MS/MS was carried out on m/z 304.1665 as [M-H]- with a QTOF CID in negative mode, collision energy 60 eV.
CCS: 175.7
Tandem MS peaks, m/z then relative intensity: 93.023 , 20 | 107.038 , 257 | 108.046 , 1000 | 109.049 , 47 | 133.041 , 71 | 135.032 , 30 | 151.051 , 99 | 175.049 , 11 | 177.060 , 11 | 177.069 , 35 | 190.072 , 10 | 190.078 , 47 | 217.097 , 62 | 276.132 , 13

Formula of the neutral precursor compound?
C16H23N3O3
Structure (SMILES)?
Cc1cc(=O)c(C(=O)NC2CCCC2N2CCC(O)C2)c[nH]1
